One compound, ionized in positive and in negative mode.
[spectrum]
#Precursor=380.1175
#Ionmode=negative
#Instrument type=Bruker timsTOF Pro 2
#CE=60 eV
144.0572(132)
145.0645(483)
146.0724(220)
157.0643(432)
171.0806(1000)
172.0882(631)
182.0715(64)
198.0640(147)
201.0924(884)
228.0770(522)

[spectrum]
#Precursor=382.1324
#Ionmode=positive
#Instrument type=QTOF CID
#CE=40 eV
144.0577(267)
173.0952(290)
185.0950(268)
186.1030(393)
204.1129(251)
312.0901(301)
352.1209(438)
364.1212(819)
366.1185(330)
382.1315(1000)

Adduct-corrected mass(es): 381.1248 from 380.1175 as [M-H]-, 381.1251 from 382.1324 as [M+H]+.
1. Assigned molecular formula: C21H20ClN3O2
2. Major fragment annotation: from the [M+H]+ precursor, 364.1212 C21H19ClN3O+; 352.1209 C20H19ClN3O+; 312.0901 C17H15ClN3O+; 204.1129 C11H14N3O+; 186.1030 C11H12N3+
3. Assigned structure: O=C(Nc1ccc2[nH]c(C3CCCO3)nc2c1)C1CC1c1ccccc1Cl
